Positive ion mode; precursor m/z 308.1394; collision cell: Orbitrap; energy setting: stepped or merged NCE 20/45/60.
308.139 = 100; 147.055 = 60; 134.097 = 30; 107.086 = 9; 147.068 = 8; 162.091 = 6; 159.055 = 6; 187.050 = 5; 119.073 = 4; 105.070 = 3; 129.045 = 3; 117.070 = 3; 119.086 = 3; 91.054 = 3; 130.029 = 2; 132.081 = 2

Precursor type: [M+H]+
Neutral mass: 307.1321
Formulas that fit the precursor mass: C18H17N3O2 (+0.2 ppm), C11H22F4NO2P (-1.0 ppm), C13H18ClN7 (+2.9 ppm), C13H17F4N3O (+4.4 ppm); 16 CHNOPSFCl formulas within 5 ppm
Assigned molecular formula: C18H17N3O2
Label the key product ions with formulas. 147.055 C8H7N2O+, 134.097 C9H12N+, 107.086 C8H11+
In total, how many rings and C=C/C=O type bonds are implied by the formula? 12
Elucidated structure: Cc1cc(C)cc(NC(=O)Cn2cnc3ccccc3c2=O)c1
Name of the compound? N-(3,5-dimethylphenyl)-2-(4-oxo-3(4H)-quinazolinyl)acetamide
